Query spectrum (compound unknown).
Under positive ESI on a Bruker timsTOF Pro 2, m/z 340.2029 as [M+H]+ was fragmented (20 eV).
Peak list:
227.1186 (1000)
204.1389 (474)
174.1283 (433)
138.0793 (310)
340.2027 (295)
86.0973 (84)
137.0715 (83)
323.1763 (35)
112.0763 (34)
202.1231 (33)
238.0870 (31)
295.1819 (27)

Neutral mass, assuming [M+H]+: 340.2029 - 1.0073 = 339.1956 Da.
29 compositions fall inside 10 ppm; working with C20H25N3O2 (+2.8 ppm; RDBE 10).
Observed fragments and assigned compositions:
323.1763 C20H23N2O2+, loss of ammonia (H3N)
227.1186 C14H15N2O+, loss of C6H11NO
204.1389 C13H18NO+, loss of C7H8N2O
202.1231 C13H16NO+, loss of C7H10N2O
174.1283 C12H16N+, loss of C8H10N2O2
138.0793 C7H10N2O+, loss of C13H16NO
137.0715 C7H9N2O+, loss of C13H17NO
112.0763 C6H10NO+, loss of C14H16N2O
86.0973 C5H12N+, loss of C15H14N2O2
Q: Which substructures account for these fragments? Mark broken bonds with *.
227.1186 *C(NCc1ccn(C)c(=O)c1)c1ccccc1
204.1389 *C(C(=O)N1CCCCC1)c1ccccc1
202.1231 *C(C(=O)N1CCCCC1)c1ccccc1
138.0793 *NCc1ccn(C)c(=O)c1
Answer: 1-methyl-4-({[2-oxo-1-phenyl-2-(piperidin-1-yl)ethyl]amino}methyl)-1,2-dihydropyridin-2-one; C20H25N3O2; Cn1ccc(CNC(C(=O)N2CCCCC2)c2ccccc2)cc1=O
